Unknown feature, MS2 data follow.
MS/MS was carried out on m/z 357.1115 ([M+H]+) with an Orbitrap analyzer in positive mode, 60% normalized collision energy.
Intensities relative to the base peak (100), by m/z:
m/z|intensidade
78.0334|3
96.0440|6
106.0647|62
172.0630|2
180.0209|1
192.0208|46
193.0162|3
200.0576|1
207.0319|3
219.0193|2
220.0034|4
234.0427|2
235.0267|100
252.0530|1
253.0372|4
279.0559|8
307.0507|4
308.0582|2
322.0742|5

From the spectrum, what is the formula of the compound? C18H17ClN4O2. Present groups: amide, methoxy, aniline nitrogen, benzene ring, pyridine, aryl chloride. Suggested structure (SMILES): COc1cc2c(NC(C)c3ccccn3)c(C(N)=O)cnc2cc1Cl. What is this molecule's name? (R)-7-chloro-6-methoxy-4-((1-(pyridin-2-yl)ethyl)amino)quinoline-3-carboxamide.
